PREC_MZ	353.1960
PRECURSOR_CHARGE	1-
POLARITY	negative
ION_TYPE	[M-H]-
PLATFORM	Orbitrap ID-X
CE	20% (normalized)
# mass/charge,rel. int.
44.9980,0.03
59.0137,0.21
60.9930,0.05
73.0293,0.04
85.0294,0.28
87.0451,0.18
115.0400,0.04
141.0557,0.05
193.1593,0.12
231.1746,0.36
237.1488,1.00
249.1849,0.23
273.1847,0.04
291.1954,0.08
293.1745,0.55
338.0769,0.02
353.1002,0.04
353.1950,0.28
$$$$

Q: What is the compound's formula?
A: C19H30O6
Q: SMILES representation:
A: CC(=O)OC1C(O)C(C)(O)C(C=CC(=O)O)C2(C)CCCC(C)(C)C12
